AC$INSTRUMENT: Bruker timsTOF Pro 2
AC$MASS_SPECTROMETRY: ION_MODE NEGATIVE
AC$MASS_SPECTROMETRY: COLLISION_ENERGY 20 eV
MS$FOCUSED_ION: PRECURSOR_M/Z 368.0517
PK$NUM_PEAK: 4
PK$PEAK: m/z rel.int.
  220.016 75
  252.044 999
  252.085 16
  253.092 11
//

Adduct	[M+HCOO]-
Formula	C13H13ClF3NO3
Precursor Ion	C14H14ClF3NO5-
Fragments	252.044 C12H11ClNO3-; 220.016 C9H6ClF3N-
Smiles	COc1ccc(Cl)cc1C(=O)N1CCC(O)(C(F)(F)F)C1
